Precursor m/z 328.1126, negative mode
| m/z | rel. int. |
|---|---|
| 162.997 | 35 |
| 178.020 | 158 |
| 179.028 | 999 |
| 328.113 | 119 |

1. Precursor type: [M-H]-
2. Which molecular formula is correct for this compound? C17H19N3O2S
3. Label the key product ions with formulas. 179.028 C8H7N2OS-; 178.020 C8H6N2OS-; 162.997 C7H3N2OS-
4. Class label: Benzimidazoles
5. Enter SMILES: COc1ccc2nc(SCc3ncc(C)c(OC)c3C)[nH]c2c1
6. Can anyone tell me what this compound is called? Ufiprazole
7. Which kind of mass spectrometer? Orbitrap ID-X
8. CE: NCE 20%
